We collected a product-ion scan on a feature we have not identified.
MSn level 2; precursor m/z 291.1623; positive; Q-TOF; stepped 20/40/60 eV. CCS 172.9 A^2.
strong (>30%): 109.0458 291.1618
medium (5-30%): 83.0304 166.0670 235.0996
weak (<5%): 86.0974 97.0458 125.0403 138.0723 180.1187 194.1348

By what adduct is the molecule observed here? [M+H]+. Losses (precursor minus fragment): C4H8 (butene) to 235.0996. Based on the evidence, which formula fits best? C15H19FN4O. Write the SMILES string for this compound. CC(C)(C)N(Cc1ccc(F)cc1)C(=O)Cn1ccnn1.
